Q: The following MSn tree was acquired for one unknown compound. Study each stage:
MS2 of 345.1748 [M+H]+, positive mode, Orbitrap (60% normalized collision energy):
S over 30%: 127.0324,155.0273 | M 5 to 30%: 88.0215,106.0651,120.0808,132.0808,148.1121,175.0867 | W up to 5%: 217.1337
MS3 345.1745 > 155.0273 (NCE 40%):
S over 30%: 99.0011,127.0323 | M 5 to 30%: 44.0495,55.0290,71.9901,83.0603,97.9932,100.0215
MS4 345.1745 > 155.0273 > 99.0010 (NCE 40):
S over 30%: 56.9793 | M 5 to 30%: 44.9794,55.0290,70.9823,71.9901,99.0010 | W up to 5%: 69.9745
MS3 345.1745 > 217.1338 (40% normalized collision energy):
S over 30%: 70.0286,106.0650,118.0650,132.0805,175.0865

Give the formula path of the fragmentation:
C18H25N4OS+ -(C12H18N2)-> C6H7N2OS+ -(C3H4O)-> C3H3N2S+
C18H25N4OS+ -(C5H8N2S)-> C13H17N2O+
State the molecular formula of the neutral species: C18H24N4OS. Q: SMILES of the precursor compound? CCNc1ncc(C(=O)N2CCN(c3ccccc3)CC2CC)s1.
